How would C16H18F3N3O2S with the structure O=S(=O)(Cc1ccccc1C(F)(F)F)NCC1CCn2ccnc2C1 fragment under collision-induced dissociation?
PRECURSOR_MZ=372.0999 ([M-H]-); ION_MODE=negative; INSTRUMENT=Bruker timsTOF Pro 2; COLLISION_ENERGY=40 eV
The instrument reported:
**abundant (30-100%)** 63.9636	91.9813	145.0262	372.1014
**less abundant (5-30%)** 134.0400	154.0450	159.0422	213.0588
Collision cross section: 189.3
